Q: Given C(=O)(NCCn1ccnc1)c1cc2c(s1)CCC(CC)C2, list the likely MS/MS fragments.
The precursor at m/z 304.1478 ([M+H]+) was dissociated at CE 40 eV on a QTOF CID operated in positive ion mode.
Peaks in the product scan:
193.069 100
236.111 72
195.066 6
238.109 5
Ion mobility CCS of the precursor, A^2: 180.2
